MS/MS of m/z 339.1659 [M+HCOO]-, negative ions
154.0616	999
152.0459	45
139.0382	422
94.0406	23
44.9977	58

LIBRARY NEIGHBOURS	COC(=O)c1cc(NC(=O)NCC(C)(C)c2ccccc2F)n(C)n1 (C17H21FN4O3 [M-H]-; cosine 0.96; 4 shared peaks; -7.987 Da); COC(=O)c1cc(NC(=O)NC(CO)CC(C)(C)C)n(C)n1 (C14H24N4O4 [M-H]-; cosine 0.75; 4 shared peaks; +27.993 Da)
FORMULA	C14H22N4O3
SMILES	C(C)(C)C1(CNC(=O)Nc2cc(C(=O)OC)nn2C)CC1
INSTRUMENT	Orbitrap ID-X
COLLISION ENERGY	60% (normalized)
